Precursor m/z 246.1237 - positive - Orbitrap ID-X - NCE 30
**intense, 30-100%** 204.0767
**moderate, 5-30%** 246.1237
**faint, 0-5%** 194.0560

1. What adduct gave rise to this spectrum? [M+H]+
2. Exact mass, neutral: 245.1164
3. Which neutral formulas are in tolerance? C13H15N3O2 (0.0 ppm), C5H17ClFN7O (-1.2 ppm), C8H16ClN7 (+3.5 ppm); 6 CHNOPSFCl formulas within 5 ppm
4. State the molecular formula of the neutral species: C13H15N3O2
5. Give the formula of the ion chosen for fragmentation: C13H16N3O2+
6. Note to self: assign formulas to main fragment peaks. 204.0767 C10H10N3O2+
7. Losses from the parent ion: C3H6 (propene) to 204.0767
8. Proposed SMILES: CC(C)n1ncc2c(C(=O)O)cc(C3CC3)nc21
